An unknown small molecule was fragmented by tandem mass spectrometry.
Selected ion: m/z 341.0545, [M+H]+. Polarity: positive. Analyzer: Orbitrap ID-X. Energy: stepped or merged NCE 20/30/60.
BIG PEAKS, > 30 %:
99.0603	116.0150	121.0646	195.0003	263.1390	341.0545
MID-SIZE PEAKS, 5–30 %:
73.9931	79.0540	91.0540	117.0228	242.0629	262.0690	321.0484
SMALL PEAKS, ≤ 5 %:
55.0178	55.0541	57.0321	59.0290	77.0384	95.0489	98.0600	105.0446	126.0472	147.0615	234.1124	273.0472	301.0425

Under [M+H]+, neutral M equals 341.0545 - 1.0073 = 340.0472 Da.
Note: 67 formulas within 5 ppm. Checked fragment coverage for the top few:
C10H14F2N4O3S2 -0.9 ppm, 91%
C8H8F4N8OS -1.7 ppm, 87%
C7H12F4N4O5S +2.3 ppm, 85%
C13H13FN4O2S2 +2.4 ppm, 89%
The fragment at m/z 147.0615 argues against C13H13FN4O2S2, since only C10H14F2N4O3S2 gives a fit, namely C7H9F2O+.
C10H14F2N4O3S2 (-0.9 ppm, RDBE 5) gives the best fit to the product ions.
Reading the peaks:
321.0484 C10H14FN4O3S2+, loss of hydrogen fluoride (FH)
262.0690 C9H12F2N4OS+, loss of CH3O2S
242.0629 C9H11FN4OS+, loss of CH4FO2S
195.0003 C3H7N4O2S2+, loss of C7H8F2O
117.0228 C2H5N4S+, loss of C8H10F2O3S
99.0603 C6H8F+, loss of C4H7FN4O3S2
79.0540 C6H7+, loss of C4H8F2N4O3S2
Observed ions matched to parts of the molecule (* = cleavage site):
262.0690 *Nc1nnc(NC(=O)C2CCCC(F)(F)C2)s1
195.0003 *Nc1nnc(NS(C)(=O)=O)s1
117.0228 *Nc1nnc(N*)s1
Conclusion: 3,3-difluoro-N-(5-methanesulfonamido-1,3,4-thiadiazol-2-yl)cyclohexane-1-carboxamide, C10H14F2N4O3S2, CS(=O)(=O)Nc1nnc(NC(=O)C2CCCC(F)(F)C2)s1.
